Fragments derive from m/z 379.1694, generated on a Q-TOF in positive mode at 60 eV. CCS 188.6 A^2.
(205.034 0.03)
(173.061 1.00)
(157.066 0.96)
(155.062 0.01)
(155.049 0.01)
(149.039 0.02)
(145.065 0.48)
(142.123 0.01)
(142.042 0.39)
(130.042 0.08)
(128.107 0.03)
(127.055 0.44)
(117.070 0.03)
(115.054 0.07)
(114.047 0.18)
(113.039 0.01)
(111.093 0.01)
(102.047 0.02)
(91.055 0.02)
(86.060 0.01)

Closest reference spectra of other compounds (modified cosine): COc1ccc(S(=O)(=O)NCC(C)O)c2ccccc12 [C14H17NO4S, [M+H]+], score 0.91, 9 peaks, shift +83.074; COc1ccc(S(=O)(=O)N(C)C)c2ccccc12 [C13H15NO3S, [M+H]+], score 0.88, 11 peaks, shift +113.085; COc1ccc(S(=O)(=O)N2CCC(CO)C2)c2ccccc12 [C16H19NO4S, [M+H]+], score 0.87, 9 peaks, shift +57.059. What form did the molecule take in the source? [M+H]+. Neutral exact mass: 378.1613. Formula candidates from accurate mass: C19H26N2O4S (+2.1 ppm), C18H29F2O2PS (+7.2 ppm), C12H18F4N10 (-8.1 ppm), C16H28ClFN4OS (-9.3 ppm); 94 CHNOPSFCl formulas within 10 ppm. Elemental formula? C19H26N2O4S. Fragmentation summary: 157.066 C11H9O+, 145.065 C10H9O+, 142.042 C10H6O+, 127.055 C10H7+, 114.047 C9H6+. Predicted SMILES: COc1ccc(S(=O)(=O)NCCN2CCOCC2(C)C)c2ccccc12.
